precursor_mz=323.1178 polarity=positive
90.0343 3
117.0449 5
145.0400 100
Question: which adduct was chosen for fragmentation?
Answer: [M+H]+
Question: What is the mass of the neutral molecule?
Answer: 322.1100
Question: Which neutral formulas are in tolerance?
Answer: C14H16ClFN6 (-1.2 ppm), C14H18N4O3S (+1.7 ppm), C9H13F3N8O2 (-2.6 ppm), C12H20F5O2P (-4.9 ppm), C7H18F3N6O3P (-7.7 ppm); 60 CHNOPSFCl formulas within 10 ppm
Question: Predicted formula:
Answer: C14H18N4O3S
Question: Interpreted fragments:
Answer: 145.0400 C8H5N2O+, 117.0449 C7H5N2+
Question: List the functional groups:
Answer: amide, sulfonamide, pyridine, pyrrolidine, pyrazole
Question: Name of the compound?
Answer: N-ethyl-1-{pyrazolo[1,5-a]pyridine-3-carbonyl}pyrrolidine-3-sulfonamide
Question: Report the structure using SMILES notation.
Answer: n1cc(C(=O)N2CCC(S(=O)(=O)NCC)C2)c2ccccn12
Question: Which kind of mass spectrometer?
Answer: Bruker timsTOF Pro 2
Question: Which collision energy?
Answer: 40 eV
Question: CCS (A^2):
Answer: 241.2
